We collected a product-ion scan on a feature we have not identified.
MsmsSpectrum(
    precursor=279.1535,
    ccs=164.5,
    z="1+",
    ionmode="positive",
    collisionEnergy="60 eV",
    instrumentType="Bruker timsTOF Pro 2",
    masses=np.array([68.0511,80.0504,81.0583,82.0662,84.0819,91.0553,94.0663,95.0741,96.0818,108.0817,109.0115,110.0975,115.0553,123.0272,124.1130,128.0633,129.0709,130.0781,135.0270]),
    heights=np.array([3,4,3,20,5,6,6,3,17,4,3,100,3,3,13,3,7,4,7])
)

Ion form [M+H]+; neutral M computed as 279.1535 - 1.0073 = 278.1462.
We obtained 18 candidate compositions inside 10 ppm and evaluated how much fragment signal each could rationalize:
C10H17F3N6 -1.6 ppm, 66%
C15H22N2OS +3.4 ppm, 77%
C12H20F2N2O3 +7.3 ppm, 64%
C8H19FN8S +8.9 ppm, 72%
Formula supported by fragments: C15H22N2OS, +3.4 ppm, RDBE 6.
The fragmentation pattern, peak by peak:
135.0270 C8H7S+, loss of C7H16N2O
124.1130 C8H14N+, loss of C7H9NOS
110.0975 C7H12N+, loss of C8H11NOS
96.0818 C6H10N+, loss of C9H13NOS
82.0662 C5H8N+, loss of C10H15NOS
Substructure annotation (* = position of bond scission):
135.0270 *C(*)CSc1ccccc1
124.1130 *CC1CCN(C(*)CC)C1
110.0975 *C1CCN(C(*)CC)C1
82.0662 *CC1CCN(*)C1
The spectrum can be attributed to 2-{3-[(phenylsulfanyl)methyl]pyrrolidin-1-yl}butanamide, C15H22N2OS, CCC(C(N)=O)N1CCC(CSc2ccccc2)C1.
